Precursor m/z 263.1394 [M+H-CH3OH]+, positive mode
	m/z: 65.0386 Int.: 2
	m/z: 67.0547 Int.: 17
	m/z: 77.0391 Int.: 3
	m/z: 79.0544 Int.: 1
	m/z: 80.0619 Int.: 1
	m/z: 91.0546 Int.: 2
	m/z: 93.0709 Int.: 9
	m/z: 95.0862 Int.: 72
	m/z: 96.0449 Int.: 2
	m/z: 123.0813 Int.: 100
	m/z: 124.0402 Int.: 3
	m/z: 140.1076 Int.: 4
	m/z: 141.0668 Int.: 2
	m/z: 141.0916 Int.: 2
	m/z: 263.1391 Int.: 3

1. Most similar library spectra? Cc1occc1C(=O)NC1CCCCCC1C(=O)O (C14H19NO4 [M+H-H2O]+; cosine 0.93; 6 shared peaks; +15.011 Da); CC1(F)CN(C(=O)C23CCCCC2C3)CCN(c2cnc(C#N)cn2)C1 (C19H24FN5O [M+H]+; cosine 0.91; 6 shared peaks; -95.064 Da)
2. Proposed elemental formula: C15H22N2O4
3. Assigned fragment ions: 140.1076 C8H14NO+; 124.0402 C6H6NO2+; 123.0813 C8H11O+; 95.0862 C7H11+; 93.0709 C7H9+; 77.0391 C6H5+; 67.0547 C5H7+
4. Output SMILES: COC(=O)C1CCCCCC1NC(=O)Cc1cc(C)on1
5. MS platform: Bruker timsTOF Pro 2
6. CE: stepped 20/40/60 eV
7. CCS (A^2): 158.9
